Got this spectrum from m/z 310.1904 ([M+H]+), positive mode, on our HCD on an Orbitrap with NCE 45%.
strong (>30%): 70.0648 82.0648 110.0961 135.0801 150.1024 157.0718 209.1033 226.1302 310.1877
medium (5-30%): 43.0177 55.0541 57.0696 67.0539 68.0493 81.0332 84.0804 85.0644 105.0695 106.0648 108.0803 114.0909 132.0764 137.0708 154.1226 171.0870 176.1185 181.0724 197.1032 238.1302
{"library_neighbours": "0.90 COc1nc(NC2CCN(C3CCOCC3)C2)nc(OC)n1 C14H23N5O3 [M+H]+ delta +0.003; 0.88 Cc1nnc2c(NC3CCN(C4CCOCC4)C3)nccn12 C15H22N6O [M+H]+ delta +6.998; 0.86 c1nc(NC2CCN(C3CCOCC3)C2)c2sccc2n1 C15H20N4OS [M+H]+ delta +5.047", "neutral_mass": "309.1841", "formula": "C19H23N3O"}
